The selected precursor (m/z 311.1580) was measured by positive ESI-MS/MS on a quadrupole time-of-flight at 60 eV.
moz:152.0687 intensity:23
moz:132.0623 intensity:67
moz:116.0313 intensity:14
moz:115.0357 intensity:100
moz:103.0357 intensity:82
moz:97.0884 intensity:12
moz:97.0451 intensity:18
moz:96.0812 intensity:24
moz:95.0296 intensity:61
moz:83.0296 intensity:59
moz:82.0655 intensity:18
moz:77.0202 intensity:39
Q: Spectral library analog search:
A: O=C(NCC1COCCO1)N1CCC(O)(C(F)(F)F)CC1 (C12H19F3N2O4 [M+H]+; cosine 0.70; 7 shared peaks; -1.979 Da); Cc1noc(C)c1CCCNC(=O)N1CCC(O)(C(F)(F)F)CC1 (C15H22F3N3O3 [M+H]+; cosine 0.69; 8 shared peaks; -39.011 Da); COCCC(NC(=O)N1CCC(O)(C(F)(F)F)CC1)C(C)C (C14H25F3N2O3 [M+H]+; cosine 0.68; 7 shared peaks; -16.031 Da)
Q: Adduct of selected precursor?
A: [M+H]+
Q: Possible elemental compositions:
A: C13H21F3N2O3 (+1.0 ppm), C11H26N4O2S2 (+3.2 ppm), C12H27N2O3PS (+8.8 ppm), C9H17F3N8O (+9.6 ppm); 29 CHNOPSFCl formulas within 10 ppm
Q: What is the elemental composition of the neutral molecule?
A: C13H21F3N2O3
Q: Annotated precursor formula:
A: C13H22F3N2O3+
Q: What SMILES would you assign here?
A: COC1(C(F)(F)F)CCN(C(=O)NCC2CCCO2)CC1
